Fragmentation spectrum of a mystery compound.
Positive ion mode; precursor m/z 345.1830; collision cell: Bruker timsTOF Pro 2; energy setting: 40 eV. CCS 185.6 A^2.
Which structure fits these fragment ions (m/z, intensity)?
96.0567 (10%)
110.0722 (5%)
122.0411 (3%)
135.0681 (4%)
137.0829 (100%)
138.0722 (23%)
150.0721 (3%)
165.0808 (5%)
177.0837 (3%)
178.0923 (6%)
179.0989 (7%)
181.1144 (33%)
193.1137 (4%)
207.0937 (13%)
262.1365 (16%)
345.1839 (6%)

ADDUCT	[M+H]+
NEUTRAL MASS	344.1761
PRECURSOR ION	C17H22FN6O+
FRAGMENTS	262.1365 C14H17FN3O+, 207.0937 C11H12FN2O+, 181.1144 C10H14FN2+, 179.0989 C10H12FN2+, 138.0722 C8H9FN+
FORMULA	C17H21FN6O
RDBE	10
GROUPS	amide, secondary amine, aniline nitrogen, benzene ring, piperazine, aryl fluoride
SMILES	Cc1nnc2n1CC(C(=O)N1CCN(c3ccccc3F)CC1)NC2
